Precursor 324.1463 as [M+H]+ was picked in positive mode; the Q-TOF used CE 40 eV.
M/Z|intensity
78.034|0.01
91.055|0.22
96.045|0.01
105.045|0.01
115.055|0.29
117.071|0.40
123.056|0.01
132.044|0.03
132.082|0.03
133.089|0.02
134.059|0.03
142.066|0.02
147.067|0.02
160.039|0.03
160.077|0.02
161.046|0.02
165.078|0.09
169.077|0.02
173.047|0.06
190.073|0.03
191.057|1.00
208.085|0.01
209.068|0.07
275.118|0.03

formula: C17H17N5O2
smiles: O=C(NC1CC1c1ccccc1)c1nc2ncc(CCO)cn2n1
